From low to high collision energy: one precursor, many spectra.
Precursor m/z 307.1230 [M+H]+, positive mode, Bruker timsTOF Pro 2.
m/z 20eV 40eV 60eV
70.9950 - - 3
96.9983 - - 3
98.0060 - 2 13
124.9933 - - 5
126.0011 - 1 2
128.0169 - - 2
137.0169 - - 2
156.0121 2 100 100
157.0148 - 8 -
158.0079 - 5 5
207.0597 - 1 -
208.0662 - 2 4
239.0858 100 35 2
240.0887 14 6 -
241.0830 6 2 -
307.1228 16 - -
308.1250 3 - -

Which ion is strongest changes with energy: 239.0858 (C11H15N2O2S+) at the low end, 156.0121 (C6H6NO2S+) at the high end.
- Proposed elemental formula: C14H18N4O2S
- Structure, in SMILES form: COCc1nc(C(=O)N2CCCC2Cn2cccn2)cs1
